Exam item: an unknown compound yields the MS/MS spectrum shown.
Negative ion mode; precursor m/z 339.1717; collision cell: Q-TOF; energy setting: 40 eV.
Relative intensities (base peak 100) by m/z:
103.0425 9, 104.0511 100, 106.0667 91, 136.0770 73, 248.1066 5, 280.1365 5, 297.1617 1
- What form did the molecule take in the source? [M-H]-
- Neutral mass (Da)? 340.1787
- Parent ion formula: C20H23N2O3-
- Annotate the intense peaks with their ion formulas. 136.0770 C8H10NO-, 106.0667 C7H8N-, 104.0511 C7H6N-
- Give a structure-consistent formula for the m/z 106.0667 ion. C7H8N-
- The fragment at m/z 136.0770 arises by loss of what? C12H13NO2
- Deduce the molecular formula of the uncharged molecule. C20H24N2O3
- From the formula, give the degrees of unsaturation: 10
- Key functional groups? amide; methoxy; benzene ring
- Best-matching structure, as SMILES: COCc1ccc(NC(=O)CC(NC(C)=O)c2ccc(C)cc2)cc1
